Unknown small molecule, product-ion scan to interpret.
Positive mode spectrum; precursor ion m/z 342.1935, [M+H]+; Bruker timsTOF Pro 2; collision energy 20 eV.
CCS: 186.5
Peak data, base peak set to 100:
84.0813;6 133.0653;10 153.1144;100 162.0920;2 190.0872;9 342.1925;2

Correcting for [M+H]+, the parent compound comes out at 342.1935 - 1.0073 = 341.1862 Da.
Candidate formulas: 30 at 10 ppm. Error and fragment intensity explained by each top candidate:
C15H24FN5O3 -0.3 ppm, 100%
C18H23N5O2 +3.1 ppm, 100%
C13H24ClN9 +5.6 ppm, 100%
The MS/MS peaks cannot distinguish C18H23N5O2 from C13H24ClN9. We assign C18H23N5O2 (+3.1 ppm error, RDBE 10).
What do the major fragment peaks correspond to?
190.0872 C11H12NO2+, loss of C7H12N4
153.1144 C7H13N4+, loss of C11H11NO2
133.0653 C9H9O+, loss of C9H15N5O
84.0813 C5H10N+, loss of C13H14N4O2; tetrahydropyridinium (piperidine type)
Answer: C18H23N5O2, Cc1ccc(C(=O)NCC(=O)N2CCCCC2c2nc[nH]n2)cc1C
